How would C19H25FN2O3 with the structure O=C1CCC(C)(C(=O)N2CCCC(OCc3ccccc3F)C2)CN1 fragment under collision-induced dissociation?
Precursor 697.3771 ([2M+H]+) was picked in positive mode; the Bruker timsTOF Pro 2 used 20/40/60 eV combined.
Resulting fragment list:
84.0804  3%, 109.0452  16%, 125.1068  4%, 126.0922  6%, 202.1487  12%, 212.1269  7%, 349.1922  100%
